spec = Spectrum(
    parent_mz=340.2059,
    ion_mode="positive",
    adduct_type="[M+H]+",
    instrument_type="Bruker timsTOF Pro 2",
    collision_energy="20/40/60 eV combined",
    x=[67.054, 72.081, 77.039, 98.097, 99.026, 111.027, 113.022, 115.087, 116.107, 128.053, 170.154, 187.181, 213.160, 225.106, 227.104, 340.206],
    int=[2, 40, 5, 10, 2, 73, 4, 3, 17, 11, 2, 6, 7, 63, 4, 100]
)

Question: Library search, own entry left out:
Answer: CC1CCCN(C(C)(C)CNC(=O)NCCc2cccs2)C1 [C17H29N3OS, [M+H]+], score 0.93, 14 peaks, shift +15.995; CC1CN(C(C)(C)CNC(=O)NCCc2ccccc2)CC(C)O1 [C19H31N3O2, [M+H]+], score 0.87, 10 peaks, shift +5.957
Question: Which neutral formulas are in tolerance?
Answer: C17H26F5N (+0.2 ppm), C14H30FN3O3S (-1.7 ppm), C17H29N3O2S (+1.7 ppm), C19H30ClNO2 (+6.2 ppm); 27 CHNOPSFCl formulas within 10 ppm
Question: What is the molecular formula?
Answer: C17H29N3O2S
Question: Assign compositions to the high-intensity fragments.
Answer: 225.106 C11H17N2OS+; 111.027 C6H7S+; 72.081 C4H10N+
Question: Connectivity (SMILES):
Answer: CC1CN(C(C)(C)CNC(=O)NCCc2cccs2)CC(C)O1
